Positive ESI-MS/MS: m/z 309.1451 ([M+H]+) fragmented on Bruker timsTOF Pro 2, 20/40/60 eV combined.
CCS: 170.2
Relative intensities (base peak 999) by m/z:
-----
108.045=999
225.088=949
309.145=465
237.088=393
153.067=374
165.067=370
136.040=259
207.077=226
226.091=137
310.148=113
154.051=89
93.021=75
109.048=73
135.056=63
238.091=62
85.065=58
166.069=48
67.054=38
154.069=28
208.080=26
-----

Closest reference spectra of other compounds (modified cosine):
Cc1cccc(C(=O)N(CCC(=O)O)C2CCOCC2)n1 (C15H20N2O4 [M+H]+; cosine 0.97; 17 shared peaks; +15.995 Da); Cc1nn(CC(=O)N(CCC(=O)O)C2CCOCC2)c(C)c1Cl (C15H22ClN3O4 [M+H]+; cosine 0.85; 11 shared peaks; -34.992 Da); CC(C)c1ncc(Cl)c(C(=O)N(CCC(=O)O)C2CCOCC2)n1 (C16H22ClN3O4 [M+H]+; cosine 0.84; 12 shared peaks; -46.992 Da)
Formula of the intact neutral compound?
C15H20N2O5
Annotate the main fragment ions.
237.088 C11H13N2O4+; 225.088 C10H13N2O4+; 108.045 C6H6NO+
SMILES:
COc1ccnc(C(=O)N(CCC(=O)O)C2CCOCC2)c1
